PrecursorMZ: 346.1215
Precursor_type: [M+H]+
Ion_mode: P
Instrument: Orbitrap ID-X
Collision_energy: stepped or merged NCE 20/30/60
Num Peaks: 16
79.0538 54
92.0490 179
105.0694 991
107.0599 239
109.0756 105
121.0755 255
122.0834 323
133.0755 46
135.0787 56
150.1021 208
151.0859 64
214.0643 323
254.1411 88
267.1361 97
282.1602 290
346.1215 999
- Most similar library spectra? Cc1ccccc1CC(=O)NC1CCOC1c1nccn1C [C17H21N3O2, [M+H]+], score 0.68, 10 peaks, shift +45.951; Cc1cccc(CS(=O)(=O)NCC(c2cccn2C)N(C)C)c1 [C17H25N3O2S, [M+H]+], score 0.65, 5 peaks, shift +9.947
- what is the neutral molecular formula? C17H19N3O3S
- Ion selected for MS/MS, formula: C17H20N3O3S+
- Suggested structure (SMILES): CC(C(=O)Nc1ccc2c(c1)N(C)S(=O)(=O)N2C)c1ccccc1
